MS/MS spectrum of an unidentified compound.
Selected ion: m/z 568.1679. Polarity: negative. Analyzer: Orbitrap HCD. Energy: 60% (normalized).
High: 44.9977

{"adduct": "[M+HCOO]-", "formula": "C28H27ClF5NO", "smiles": "N1(CCCC(c2ccc(F)cc2)c2ccc(F)cc2)CCC(O)(c2ccc(Cl)c(C(F)(F)F)c2)CC1", "name": "Penfluridol"}
